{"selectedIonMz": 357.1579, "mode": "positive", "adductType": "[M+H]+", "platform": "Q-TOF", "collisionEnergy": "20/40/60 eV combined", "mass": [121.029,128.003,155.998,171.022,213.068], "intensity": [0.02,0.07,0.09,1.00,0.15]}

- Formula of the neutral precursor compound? C17H25ClN2O4
- Tentative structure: CCCOc1c(Cl)cc(CN2CCOC(C)C2C(N)=O)cc1OC
